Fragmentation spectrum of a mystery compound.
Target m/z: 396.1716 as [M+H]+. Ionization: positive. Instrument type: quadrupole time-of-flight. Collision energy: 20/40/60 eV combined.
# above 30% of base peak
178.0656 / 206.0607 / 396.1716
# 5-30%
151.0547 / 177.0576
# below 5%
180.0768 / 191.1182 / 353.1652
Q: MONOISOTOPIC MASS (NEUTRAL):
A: 395.1634
Q: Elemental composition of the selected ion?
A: C25H22N3O2+
Q: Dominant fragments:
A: 206.0607 C14H8NO+, 178.0656 C13H8N+, 177.0576 C13H7N+, 151.0547 C12H7+
Q: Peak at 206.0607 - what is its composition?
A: C14H8NO+
Q: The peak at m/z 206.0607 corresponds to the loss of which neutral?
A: C11H14N2O
Q: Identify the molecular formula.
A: C25H21N3O2
Q: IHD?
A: 17
Q: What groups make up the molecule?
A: amide, lactam, nitrile, benzene ring
Q: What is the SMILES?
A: Cc1cc(NC(=O)c2ccccc2-c2ccccc2C#N)ccc1N1CCCC1=O
